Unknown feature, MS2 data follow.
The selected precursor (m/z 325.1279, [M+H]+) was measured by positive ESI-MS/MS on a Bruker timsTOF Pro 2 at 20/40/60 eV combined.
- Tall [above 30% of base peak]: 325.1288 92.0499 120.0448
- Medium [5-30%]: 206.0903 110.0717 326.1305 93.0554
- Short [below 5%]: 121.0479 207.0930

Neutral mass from [M+H]+: 325.1279 - 1.0073 = 324.1206 Da.
Mass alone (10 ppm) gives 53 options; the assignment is C15H15F3N4O, error +2.6 ppm, RDBE 9.
Fragment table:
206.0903 C8H11F3N3+, loss of C7H5NO
120.0448 C7H6NO+, loss of C8H10F3N3
110.0717 C5H8N3+, loss of C10H8F3NO
92.0499 C6H6N+, loss of C9H10F3N3O
Proposed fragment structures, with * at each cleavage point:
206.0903 *N1CCC(C(F)(F)F)n2nc(C)cc21
120.0448 *C(=O)c1cccnc1C
92.0499 *c1cccnc1C
These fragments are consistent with 2-methyl-3-[2-methyl-7-(trifluoromethyl)-4H,5H,6H,7H-pyrazolo[1,5-a]pyrimidine-4-carbonyl]pyridine, C15H15F3N4O (Cc1cc2n(n1)C(C(F)(F)F)CCN2C(=O)c1cccnc1C).
Stereo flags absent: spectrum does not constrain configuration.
